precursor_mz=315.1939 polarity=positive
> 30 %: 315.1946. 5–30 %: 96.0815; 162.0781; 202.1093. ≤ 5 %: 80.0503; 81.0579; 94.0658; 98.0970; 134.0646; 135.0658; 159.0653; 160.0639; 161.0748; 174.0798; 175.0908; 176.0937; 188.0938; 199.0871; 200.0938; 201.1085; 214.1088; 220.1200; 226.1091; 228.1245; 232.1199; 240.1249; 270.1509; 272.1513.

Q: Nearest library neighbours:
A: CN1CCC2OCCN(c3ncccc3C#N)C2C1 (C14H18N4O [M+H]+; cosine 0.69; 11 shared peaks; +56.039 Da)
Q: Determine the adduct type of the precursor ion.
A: [M+H]+
Q: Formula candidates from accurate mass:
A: C16H22N6O (+3.5 ppm), C16H30N2S2 (+5.0 ppm), C11H28FN4O3P (-5.4 ppm), C21H24F2 (+6.4 ppm), C13H26N6OS (-7.2 ppm); 22 CHNOPSFCl formulas within 10 ppm
Q: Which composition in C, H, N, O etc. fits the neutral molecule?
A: C16H22N6O
Q: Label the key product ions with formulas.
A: 272.1513 C14H18N5O+; 240.1249 C13H14N5+; 202.1093 C10H12N5+; 162.0781 C7H8N5+; 96.0815 C6H10N+
Q: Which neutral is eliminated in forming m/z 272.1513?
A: C2H5N
Q: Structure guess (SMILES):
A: CN1CCC2OCCN(c3ncnc4c3ncn4C3CC3)C2C1
Q: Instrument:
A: Bruker timsTOF Pro 2
Q: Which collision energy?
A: 20/40/60 eV combined
Q: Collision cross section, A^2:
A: 172.5
